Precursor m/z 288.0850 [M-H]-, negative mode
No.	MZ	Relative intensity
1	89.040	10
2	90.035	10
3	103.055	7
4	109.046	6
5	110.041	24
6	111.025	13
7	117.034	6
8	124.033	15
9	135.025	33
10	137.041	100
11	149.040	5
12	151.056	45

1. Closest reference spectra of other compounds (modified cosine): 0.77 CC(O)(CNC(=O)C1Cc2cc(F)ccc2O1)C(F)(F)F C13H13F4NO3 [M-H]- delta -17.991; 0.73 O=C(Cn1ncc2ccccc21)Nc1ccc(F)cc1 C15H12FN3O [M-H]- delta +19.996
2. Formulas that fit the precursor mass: C8H20NO8P (-1.3 ppm), C16H13F2NO2 (+2.9 ppm), C6H20ClN7S2 (+4.4 ppm), C13H20ClNO2S (+6.7 ppm); 38 CHNOPSFCl formulas within 10 ppm
3. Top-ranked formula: C16H13F2NO2
4. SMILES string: c1(NC(=O)C2COc3ccc(F)cc3C2)cccc(F)c1
5. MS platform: Bruker timsTOF Pro 2
6. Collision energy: 60 eV
